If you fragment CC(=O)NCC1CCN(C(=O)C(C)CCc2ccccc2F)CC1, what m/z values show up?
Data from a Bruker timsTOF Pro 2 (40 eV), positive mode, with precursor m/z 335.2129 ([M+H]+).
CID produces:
| m/z | rel. int. |
|---|---|
| 98.0972 | 38 |
| 109.0457 | 100 |
| 140.1079 | 5 |
| 157.1345 | 21 |
CCS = 176.0
